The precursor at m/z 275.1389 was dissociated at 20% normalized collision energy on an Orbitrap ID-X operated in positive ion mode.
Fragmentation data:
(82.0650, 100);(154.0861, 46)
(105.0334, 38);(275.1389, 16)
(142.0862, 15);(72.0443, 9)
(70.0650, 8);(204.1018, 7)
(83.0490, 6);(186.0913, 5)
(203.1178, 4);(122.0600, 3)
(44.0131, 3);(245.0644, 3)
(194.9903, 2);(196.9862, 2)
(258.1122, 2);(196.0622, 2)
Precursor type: [M+H]+. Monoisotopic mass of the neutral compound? 274.1317. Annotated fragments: 154.0861 C8H12NO2+, 105.0334 C7H5O+, 82.0650 C5H8N+. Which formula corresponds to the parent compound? C15H18N2O3. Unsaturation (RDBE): 8. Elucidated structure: CC1OC2(CCN(C(=O)c3ccccc3)CC2)NC1=O.
